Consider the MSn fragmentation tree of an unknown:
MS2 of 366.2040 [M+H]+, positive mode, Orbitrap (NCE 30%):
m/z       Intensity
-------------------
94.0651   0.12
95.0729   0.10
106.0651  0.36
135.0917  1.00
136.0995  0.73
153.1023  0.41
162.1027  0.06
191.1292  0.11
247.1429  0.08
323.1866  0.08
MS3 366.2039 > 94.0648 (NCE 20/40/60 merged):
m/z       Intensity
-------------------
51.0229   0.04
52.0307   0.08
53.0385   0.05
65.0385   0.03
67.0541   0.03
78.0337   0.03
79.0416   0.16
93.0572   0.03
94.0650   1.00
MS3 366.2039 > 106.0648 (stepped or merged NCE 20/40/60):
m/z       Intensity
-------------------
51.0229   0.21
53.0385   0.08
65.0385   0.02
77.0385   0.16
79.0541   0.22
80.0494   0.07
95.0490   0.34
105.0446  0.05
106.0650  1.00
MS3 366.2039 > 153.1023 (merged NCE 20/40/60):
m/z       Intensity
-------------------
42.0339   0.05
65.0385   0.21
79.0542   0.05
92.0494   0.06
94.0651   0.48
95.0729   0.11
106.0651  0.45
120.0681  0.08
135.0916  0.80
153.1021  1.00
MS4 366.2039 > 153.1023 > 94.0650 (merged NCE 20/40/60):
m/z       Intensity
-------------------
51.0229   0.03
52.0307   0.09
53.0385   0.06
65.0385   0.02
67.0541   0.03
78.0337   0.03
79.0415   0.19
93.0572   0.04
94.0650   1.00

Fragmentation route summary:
C19H24N7O+ -(C13H16N6O)-> C6H8N+
C19H24N7O+ -(C12H16N6O)-> C7H8N+
Write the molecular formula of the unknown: C19H23N7O. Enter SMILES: Cc1nnnn1C(Cc1ccccc1)C(=O)NCc1cccc(N(C)C)n1.
